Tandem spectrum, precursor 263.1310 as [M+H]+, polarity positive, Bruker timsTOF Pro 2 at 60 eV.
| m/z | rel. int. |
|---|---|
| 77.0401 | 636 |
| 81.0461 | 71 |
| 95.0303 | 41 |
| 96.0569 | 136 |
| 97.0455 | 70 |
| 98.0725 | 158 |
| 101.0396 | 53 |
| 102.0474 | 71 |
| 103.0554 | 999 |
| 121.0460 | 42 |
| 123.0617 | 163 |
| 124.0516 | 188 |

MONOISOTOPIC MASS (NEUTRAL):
262.1230
Suggest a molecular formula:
C13H15FN4O
Seeing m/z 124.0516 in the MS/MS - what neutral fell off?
C8H10FN
Identify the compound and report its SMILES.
Cc1cc(NC(=O)NCCc2ccc(F)cc2)[nH]n1
